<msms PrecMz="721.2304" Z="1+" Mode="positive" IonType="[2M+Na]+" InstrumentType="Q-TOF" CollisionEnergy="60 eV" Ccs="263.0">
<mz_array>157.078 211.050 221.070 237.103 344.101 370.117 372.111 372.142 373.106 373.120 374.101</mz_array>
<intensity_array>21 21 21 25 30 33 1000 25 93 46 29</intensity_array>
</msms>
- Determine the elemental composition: C15H19N5O3S
- Detected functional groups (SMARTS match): amide; sulfonamide; benzene ring; piperidine
- In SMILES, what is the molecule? c1ccccc1-n1cc(C(=O)NC2CCN(S(C)(=O)=O)CC2)nn1
